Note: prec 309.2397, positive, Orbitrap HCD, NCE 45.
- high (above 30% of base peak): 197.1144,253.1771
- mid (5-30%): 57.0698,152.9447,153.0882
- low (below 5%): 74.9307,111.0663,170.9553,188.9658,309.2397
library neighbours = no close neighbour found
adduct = [M+H]+
formula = C15H28N6O
precursor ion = C15H29N6O+
fragments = 253.1771 C11H21N6O+, 197.1144 C7H13N6O+, 57.0698 C4H9+
neutral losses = C4H8 (butene) to 253.1771
diagnostic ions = 57.0698 = butyl cation
smiles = CCC(C)Nc1nc(NC(C)(C)C)nc(N2CCOCC2)n1
